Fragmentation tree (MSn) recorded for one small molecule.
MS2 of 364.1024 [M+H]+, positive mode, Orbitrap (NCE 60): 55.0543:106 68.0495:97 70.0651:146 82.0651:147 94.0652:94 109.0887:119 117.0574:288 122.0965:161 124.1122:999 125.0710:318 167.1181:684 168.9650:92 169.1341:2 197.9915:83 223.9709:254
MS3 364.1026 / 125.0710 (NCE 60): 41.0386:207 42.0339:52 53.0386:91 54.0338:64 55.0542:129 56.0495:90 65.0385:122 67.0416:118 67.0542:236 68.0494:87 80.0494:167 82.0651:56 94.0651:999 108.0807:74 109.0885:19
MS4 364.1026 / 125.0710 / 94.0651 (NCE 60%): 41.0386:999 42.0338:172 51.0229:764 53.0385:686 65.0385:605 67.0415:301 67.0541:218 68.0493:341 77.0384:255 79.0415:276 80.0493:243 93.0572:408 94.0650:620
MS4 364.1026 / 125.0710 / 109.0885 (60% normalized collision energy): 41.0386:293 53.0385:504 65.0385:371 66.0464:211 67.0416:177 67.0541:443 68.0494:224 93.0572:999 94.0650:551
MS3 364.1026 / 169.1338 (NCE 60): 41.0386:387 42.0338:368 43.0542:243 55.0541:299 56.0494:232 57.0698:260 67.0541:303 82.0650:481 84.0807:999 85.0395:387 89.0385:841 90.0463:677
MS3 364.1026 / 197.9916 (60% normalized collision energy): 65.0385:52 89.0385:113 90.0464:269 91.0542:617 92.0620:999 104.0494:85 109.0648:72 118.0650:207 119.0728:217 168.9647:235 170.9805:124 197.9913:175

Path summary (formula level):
C17H23BrN3O+, minus C11H14BrN gives C6H9N2O+, minus HNO gives C6H8N+
C17H23BrN3O+, minus C8H6BrN gives C9H17N2O+
C17H23BrN3O+, minus C9H14N2O gives C8H9BrN+
Formula	C17H22BrN3O
Smiles	O=C(NC1CN(C2CC2)CC1C)N1Cc2ccc(Br)cc2C1
